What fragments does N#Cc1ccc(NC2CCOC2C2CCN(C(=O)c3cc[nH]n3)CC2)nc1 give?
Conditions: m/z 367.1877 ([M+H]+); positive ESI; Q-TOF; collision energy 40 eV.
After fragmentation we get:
strong (>30%): 95.0246 146.0717
medium (5-30%): 273.1717 158.0718 154.1231 124.0512 91.0550 82.0660 367.1887 119.0860 176.0819 110.0970
